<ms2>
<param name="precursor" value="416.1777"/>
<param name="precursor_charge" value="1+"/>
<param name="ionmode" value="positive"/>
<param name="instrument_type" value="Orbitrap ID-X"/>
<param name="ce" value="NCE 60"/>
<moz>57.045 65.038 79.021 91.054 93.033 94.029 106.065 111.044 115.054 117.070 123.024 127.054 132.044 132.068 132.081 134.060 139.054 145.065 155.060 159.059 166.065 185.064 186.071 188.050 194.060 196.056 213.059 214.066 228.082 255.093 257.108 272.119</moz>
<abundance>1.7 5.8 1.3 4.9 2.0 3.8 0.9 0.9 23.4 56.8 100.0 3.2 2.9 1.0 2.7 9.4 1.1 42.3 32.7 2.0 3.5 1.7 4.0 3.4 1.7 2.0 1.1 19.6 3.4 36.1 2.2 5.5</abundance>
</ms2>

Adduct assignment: [M+H]+. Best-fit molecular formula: C25H22FN3O2. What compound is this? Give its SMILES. CC(=NNC(=O)C1CC1c1ccccc1)c1cccc(NC(=O)c2ccccc2F)c1. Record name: 2-fluoro-N-(3-{N-[(2-phenylcyclopropyl)carbonyl]ethanehydrazonoyl}phenyl)benzamide.
